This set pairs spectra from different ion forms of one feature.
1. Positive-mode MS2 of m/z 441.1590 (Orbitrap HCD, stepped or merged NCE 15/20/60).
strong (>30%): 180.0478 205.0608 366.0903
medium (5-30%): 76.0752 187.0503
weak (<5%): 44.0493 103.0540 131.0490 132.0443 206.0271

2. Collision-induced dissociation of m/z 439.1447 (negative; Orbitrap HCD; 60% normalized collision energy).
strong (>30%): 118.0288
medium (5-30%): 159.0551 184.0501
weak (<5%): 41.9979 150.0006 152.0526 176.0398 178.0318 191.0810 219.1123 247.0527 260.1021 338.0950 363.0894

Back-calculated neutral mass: 440.1517 from 441.1590 as [M+H]+, 440.1520 from 439.1447 as [M-H]-.
1. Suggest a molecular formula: C22H24N4O4S
2. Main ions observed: from the [M+H]+ precursor, 366.0903 C19H16N3O3S+, 187.0503 C10H7N2O2+, 180.0478 C9H10NOS+, 76.0752 C3H10NO+
3. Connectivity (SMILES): COCCNC(=O)c1c(NC(=O)c2cc(-c3ccccc3O)n[nH]2)sc2c1CCCC2
